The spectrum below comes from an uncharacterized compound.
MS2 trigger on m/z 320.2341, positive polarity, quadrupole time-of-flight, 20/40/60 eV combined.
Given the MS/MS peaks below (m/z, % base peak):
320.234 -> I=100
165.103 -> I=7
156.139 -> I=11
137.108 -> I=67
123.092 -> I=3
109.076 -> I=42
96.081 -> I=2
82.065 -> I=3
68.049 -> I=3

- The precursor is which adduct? [M+H]+
- Mass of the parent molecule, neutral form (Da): 319.2260
- Give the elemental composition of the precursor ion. C18H30N3O2+
- Peak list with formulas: 165.103 C9H13N2O+, 156.139 C9H18NO+, 137.108 C8H13N2+, 123.092 C7H11N2+, 109.076 C6H9N2+
- Peak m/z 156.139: C9H18NO+
- Which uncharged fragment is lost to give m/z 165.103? C9H17NO
- State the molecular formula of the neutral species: C18H29N3O2
- Anyone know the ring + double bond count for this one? 6
- What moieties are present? amide; pyrrolidine; pyrazole
- What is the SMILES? CCn1nc(C)c(CC(=O)N2CCC(C3CCOCC3)C2)c1C
